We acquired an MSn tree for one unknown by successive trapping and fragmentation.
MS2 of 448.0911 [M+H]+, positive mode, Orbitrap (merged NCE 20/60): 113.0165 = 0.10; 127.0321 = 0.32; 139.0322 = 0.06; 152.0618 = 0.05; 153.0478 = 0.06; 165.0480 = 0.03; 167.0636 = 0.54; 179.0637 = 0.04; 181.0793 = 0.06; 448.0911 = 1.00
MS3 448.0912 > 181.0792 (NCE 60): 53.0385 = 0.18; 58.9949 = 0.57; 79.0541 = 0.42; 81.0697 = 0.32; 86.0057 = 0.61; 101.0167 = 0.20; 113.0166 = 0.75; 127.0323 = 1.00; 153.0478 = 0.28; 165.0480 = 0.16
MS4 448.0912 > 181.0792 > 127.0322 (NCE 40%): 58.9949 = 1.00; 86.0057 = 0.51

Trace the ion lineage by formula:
C21H23ClN3O2S2+ -(C12H10ClNO2S)-> C9H13N2S+ -(C4H6)-> C5H7N2S+
{"formula": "C21H22ClN3O2S2", "smiles": "O=S(=O)(NCC1CCCN(c2nccs2)C1)c1cccc(-c2ccc(Cl)cc2)c1"}
